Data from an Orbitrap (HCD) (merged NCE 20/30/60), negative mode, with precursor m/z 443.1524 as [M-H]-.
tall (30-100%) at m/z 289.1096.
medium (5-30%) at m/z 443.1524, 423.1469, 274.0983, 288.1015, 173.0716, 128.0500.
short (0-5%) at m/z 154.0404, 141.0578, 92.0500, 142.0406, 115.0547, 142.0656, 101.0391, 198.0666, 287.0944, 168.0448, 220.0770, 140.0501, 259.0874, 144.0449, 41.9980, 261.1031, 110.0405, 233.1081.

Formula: C25H21FN4O3
Smiles: COc1cccc(C(=O)NN=C(c2ccccc2F)c2c(C)[nH]n(-c3ccccc3)c2=O)c1
